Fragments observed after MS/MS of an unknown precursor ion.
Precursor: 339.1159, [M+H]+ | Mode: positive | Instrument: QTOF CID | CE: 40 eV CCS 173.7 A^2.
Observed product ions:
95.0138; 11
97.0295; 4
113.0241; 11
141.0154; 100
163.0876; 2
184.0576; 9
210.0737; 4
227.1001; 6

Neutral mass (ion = [M+H]+): 339.1159 - 1.0073 = 338.1086 Da.
The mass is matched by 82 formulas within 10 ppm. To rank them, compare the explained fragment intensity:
C11H14N8O5 -0.3 ppm, 100%
C13H17F3N2O5 -1.0 ppm, 100%
C16H16F2N2O4 +2.4 ppm, 100%
Fragment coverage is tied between C16H16F2N2O4 and C11H14N8O5; the assignment is C16H16F2N2O4 (+2.4 ppm, RDBE 9).
Sub-formulas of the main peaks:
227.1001 C11H13F2N2O+, loss of C5H4O3
210.0737 C11H10F2NO+, loss of C5H7NO3
184.0576 C9H8F2NO+, loss of C7H9NO3
141.0154 C7H3F2O+, loss of C9H14N2O3
Portions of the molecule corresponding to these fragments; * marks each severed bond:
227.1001 *N1CCN(C(=O)c2c(F)cccc2F)CC1
210.0737 *CCN(CC*)C(=O)c1c(F)cccc1F
141.0154 *C(=O)c1c(F)cccc1F
With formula C16H16F2N2O4, the structure that explains the spectrum is O=C(c1c(F)cccc1F)N1CCN(C(=O)C2(C(=O)O)CC2)CC1.
